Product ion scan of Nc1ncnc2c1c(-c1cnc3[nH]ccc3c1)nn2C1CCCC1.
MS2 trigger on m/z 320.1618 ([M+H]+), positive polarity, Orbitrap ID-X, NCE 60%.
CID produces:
| m/z | rel. int. |
|---|---|
| 180.0559 | 358 |
| 183.0669 | 42 |
| 197.0825 | 24 |
| 207.0669 | 54 |
| 208.0622 | 34 |
| 210.0779 | 62 |
| 225.0888 | 127 |
| 235.0732 | 437 |
| 252.0996 | 999 |
